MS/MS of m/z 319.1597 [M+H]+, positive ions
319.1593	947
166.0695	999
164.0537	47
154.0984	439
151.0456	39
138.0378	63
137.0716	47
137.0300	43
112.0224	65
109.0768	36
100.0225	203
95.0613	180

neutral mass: 318.1514
candidate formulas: C13H20F6N2 (-2.0 ppm), C14H27N2O2PS (-2.1 ppm), C16H22N4OS (+3.1 ppm), C18H23ClN2O (+8.0 ppm); 33 CHNOPSFCl formulas within 10 ppm
formula: C16H22N4OS
groups: amide, imidazole, thiazole
smiles: Cc1csc(C2(NC(=O)CCc3cncn3C)CCCC2)n1
name: N-[1-(4-methyl-1,3-thiazol-2-yl)cyclopentyl]-3-(1-methyl-1H-imidazol-5-yl)propanamide
instrument: Bruker timsTOF Pro 2
collision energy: 20/40/60 eV combined
ccs: 177.5
